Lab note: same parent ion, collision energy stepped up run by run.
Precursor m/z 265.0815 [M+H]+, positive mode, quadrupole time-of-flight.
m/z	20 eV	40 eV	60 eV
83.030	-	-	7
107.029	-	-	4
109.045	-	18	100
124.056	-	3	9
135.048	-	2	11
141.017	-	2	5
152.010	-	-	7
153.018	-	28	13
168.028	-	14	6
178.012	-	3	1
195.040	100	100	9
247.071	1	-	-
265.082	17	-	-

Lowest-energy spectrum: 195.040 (C9H8FN2S+) on top. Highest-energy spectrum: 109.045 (C7H6F+) on top.
Assigned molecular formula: C13H13FN2OS
Inferred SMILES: C(C)(C)C(=O)Nc1nc(-c2ccc(F)cc2)cs1
